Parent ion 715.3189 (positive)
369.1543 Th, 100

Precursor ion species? [2M+Na]+. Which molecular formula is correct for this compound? C17H22N4O4. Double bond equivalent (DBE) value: 9. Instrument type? Bruker timsTOF Pro 2. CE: 60 eV. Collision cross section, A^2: 268.2.
